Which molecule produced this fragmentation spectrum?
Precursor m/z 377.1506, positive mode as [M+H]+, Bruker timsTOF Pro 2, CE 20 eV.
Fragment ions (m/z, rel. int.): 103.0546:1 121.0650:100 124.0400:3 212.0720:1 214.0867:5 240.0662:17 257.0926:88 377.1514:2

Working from [M+H]+: M = 377.1506 - 1.0073 = 376.1433 Da.
Entry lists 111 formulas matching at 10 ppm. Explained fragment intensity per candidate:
C19H21FN2O5 -0.3 ppm, 100%
C15H20N8O2S +0.9 ppm, 100%
C22H20N2O4 +2.7 ppm, 100%
C12H18F2N8O4 +3.8 ppm, 100%
Tied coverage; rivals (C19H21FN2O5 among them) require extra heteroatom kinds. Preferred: C22H20N2O4, +2.7 ppm, RDBE 14.
Interpretation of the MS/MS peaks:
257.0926 C14H13N2O3+, loss of C8H8O
240.0662 C14H10NO3+, loss of C8H11NO
214.0867 C13H12NO2+, loss of C9H9NO2
121.0650 C8H9O+, loss of C14H12N2O3
Proposed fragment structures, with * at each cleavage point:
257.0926 *NC(=O)c1occc1CN1C(=O)Cc2ccccc21
240.0662 *C(=O)c1occc1CN1C(=O)Cc2ccccc21
214.0867 *c1occc1CN1C(=O)Cc2ccccc21
121.0650 *C1CCCc2occc21
Candidate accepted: O=C(NC1CCCc2occc21)c1occc1CN1C(=O)Cc2ccccc21, C22H20N2O4.
